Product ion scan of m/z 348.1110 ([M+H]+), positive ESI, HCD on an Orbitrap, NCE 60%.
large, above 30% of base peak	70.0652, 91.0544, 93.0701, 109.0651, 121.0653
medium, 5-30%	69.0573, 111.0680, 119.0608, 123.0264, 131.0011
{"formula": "C17H18ClN3O3", "smiles": "Cc1ccccc1OCC(=O)N1CCC(Oc2ncc(Cl)cn2)C1"}
